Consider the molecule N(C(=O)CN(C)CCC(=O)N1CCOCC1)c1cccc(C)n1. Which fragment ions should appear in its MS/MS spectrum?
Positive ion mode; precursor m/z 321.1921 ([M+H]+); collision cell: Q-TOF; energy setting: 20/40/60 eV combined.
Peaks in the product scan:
M/Z  Intensity
92.050  11
100.076  4
114.056  12
121.077  43
135.056  11
142.087  36
149.072  100
173.129  6
180.114  9
185.129  35
192.114  41
321.193  72
Collision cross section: 177.0
